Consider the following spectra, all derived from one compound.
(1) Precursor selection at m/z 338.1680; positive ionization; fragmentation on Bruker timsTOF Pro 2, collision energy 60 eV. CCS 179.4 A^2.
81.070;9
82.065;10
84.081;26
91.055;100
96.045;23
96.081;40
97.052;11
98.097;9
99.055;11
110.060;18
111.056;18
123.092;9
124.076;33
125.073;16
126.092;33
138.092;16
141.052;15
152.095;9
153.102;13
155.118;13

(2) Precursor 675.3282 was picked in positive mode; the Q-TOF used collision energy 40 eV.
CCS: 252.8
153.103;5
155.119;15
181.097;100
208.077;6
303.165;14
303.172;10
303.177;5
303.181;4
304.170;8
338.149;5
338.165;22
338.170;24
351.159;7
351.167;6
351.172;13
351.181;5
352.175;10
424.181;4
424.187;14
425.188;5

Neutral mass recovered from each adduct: 337.1607 from 338.1680 as [M+H]+, 337.1605 from 675.3282 as [2M+H]+.
- Neutral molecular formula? C17H21F2N3O2
- Major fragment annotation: from the [2M+H]+ precursor, 181.097 C9H13N2O2+; 155.119 C8H15N2O+; 153.103 C8H13N2O+
- Structure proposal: CN1CC2C(CCCN2C(=O)NC(c2ccccc2)C(F)F)C1=O
